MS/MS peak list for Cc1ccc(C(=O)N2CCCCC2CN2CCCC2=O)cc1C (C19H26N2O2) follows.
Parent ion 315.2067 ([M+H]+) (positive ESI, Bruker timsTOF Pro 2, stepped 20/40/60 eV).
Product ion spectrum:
77.0387 → 9 <C6H5+>
79.0543 → 10 <C6H7+>
103.0546 → 7 <C8H7+>
105.0703 → 43 <C8H9+>
133.0654 → 74 <C9H9O+>
165.1395 → 100 <C10H17N2+>
230.1546 → 5 <C15H20NO+>
315.2069 → 5 <C19H27N2O2+>
